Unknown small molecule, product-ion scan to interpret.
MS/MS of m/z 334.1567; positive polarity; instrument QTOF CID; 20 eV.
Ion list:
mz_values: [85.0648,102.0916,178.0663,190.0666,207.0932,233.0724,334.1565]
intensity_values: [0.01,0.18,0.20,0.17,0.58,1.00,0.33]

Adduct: [M+H]+
Formula: C17H20FN3O3
Smiles: O=C(NCCc1coc(-c2ccc(F)cc2)n1)NCC1CCOC1
Name: 3-{2-[2-(4-fluorophenyl)-1,3-oxazol-4-yl]ethyl}-1-[(oxolan-3-yl)methyl]urea
